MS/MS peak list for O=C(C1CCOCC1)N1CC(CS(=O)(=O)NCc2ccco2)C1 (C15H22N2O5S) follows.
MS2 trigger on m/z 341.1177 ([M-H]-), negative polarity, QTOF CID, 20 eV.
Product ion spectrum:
Dominant (> 30 %) | 128.0711 [C6H10NO2-], 277.1537, 341.1166 [C15H21N2O5S-]
Intermediate (5–30 %) | 64.9690 [HO2S-], 136.0783
Collision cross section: 199.9
